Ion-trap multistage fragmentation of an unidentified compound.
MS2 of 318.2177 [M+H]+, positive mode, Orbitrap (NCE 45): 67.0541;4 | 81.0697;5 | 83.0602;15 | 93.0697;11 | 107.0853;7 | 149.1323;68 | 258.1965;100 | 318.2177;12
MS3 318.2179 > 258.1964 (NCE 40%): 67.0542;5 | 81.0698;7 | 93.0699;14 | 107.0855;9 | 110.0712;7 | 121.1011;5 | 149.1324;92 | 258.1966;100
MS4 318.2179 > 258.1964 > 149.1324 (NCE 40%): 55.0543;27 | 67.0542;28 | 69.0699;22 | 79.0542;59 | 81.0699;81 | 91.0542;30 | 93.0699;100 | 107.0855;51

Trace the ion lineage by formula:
C18H28N3O2+ -(C2H4O2)-> C16H24N3+ -(C5H7N3)-> C11H17+
{"formula": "C18H27N3O2", "smiles": "COC(=O)C(CC1C=NC=N1)NCC12CC3CC(CC(C3)C1)C2", "name": "M2 ion channel blocker"}
